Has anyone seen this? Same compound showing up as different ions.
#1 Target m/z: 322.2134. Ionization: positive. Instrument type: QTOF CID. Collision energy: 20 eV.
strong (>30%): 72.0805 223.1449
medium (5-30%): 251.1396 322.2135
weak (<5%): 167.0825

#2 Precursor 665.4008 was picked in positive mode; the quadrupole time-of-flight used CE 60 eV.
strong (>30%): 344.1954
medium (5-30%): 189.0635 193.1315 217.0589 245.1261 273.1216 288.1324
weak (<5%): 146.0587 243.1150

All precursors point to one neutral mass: 321.2061 from 322.2134 as [M+H]+; 321.2058 from 665.4008 as [2M+Na]+.
Which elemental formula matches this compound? C17H27N3O3. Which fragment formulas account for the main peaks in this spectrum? from the [M+H]+ precursor, 251.1396 C13H19N2O3+, 223.1449 C12H19N2O2+, 167.0825 C8H11N2O2+, 72.0805 C4H10N+. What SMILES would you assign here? CCC(C)c1cc(C(=O)NC(C(=O)N2CCCC2)C(C)C)on1.
